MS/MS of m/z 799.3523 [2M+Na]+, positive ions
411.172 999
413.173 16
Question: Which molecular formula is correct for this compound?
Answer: C21H28N2O3S
Question: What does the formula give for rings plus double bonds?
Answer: 9
Question: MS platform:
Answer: Bruker timsTOF Pro 2
Question: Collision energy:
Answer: 40 eV
Question: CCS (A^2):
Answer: 281.3
